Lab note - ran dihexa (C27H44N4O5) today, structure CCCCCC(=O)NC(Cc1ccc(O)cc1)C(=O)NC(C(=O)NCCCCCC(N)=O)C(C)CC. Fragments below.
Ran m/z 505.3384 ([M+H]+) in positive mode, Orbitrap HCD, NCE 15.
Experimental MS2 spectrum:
LARGE: 131.118 244.202 | MEDIUM: 86.096 | SMALL: 262.144
